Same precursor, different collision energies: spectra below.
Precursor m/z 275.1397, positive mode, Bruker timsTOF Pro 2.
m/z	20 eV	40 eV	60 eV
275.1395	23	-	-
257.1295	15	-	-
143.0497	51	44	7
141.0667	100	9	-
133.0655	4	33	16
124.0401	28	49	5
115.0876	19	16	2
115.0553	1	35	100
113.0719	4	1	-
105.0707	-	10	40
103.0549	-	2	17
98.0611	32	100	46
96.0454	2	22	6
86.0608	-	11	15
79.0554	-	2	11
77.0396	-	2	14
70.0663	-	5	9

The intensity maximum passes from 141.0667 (C6H9N2O2+) at low energy to 115.0553 (C9H7+) at high energy.
- Adduct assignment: [M+H]+
- Fragment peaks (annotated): 257.1295 C15H17N2O2+; 143.0497 C10H7O+; 141.0667 C6H9N2O2+; 133.0655 C9H9O+; 124.0401 C6H6NO2+; 115.0876 C5H11N2O+; 115.0553 C9H7+; 105.0707 C8H9+
- Which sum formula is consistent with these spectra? C15H18N2O3
- What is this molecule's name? 1-(2-hydroxy-2,3-dihydro-1H-indene-2-carbonyl)pyrrolidine-3-carboxamide
- Structure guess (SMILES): NC(=O)C1CCN(C(=O)C2(O)Cc3ccccc3C2)C1
